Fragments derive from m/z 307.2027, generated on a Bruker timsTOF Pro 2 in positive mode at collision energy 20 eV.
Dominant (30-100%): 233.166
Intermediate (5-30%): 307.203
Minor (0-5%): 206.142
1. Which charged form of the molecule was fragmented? [M+H]+
2. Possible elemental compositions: C16H31ClO3 (-2.4 ppm), C17H26N2O3 (+3.5 ppm), C12H27ClN6O (+6.3 ppm); 15 CHNOPSFCl formulas within 10 ppm
3. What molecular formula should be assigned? C17H26N2O3
4. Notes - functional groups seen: ester; amide; aniline nitrogen; benzene ring
5. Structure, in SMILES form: N(C(=O)C(C)(C)C)c1cc(NC(C)C(=O)OCC)ccc1C
6. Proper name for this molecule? ethyl 2-{[3-(2,2-dimethylpropanamido)-4-methylphenyl]amino}propanoate
